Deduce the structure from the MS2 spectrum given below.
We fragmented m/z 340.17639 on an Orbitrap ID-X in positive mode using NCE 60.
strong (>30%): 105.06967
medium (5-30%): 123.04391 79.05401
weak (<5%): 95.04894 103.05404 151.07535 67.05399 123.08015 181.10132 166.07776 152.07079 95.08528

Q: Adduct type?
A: [M+H]+
Q: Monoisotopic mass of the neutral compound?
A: 339.1695
Q: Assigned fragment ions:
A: 105.06967 C8H9+, 79.05401 C6H7+
Q: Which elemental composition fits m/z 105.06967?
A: C8H9+
Q: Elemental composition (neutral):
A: C18H21N5O2
Q: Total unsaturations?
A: 11
Q: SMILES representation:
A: CCOc1cccc(CNc2nn[nH]n2)c1OCc1ccc(C)cc1
